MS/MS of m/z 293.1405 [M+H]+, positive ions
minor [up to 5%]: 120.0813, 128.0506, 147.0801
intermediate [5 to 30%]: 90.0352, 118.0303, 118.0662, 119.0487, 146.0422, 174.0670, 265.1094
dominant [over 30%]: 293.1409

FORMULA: C17H16N4O
FRAGMENTS: 265.1094 C15H13N4O+; 118.0303 C7H4NO+; 90.0352 C6H4N+
SMILES: CCn1nnc2cc(C(=O)N3CCc4ccccc43)ccc21
INSTRUMENT: Bruker timsTOF Pro 2
COLLISION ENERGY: stepped 20/40/60 eV
CCS: 172.9
